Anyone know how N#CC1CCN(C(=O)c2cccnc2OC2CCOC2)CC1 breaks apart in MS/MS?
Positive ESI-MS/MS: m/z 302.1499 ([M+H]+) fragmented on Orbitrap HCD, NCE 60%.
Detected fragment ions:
strong (>30%): 140.0338
medium (5-30%): 71.0487 111.0912 112.0388 122.0232
weak (<5%): 41.0384 43.0540 180.0652
